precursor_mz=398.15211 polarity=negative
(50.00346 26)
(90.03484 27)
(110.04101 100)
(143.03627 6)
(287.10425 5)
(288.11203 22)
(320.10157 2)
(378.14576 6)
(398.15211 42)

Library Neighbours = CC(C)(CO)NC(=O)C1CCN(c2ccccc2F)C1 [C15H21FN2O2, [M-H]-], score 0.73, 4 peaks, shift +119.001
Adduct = [M-H]-
Formula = C22H18FN7
Rdbe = 17
Groups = aniline nitrogen, benzene ring, pyridine, imidazole, aryl fluoride
Smiles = Cc1cccc(-c2[nH]c(CNc3ccccc3F)nc2-c2ccc3ncnn3c2)n1
Name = vactosertib
Instrument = Orbitrap ID-X, MSn scans merged into one pseudo-MS2
Collision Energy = stepped or merged NCE 20/40/45/60
